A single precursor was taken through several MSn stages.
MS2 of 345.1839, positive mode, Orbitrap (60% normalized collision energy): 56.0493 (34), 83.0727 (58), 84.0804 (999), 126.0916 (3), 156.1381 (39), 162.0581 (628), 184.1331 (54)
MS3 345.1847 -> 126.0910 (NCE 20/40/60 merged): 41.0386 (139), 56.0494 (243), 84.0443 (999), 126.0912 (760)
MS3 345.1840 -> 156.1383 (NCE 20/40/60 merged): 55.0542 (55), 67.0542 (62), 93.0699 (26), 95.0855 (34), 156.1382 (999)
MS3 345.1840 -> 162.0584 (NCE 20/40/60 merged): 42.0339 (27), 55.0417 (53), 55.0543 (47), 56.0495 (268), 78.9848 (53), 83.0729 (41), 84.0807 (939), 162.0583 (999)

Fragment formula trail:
C16H29N2O4S+ -(C9H17NO3S)-> C7H12NO+
C16H29N2O4S+ -(C7H11NO3S)-> C9H18NO+
C16H29N2O4S+ -(C10H17NO2)-> C6H12NO2S+
Adduct: [M+H]+
Formula: C16H28N2O4S
Smiles: CS(=O)(=O)N1CCCCC1C(=O)N1CCC(C2CCOCC2)C1
